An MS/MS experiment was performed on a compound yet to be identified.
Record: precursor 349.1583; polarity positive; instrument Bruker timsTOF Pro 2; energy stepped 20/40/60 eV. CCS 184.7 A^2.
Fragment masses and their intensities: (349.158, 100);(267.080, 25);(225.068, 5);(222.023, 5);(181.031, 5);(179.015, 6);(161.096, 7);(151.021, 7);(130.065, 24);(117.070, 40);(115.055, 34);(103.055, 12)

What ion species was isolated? [M+H]+
Composition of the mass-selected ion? C18H25N2O3S+
Which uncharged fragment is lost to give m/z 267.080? C6H10
Empirical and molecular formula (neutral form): C18H24N2O3S
Unsaturation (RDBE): 8
Give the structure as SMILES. O=S(=O)(c1cccc2c1CCN(C(=O)CC1C=CCC1)C2)N(C)C
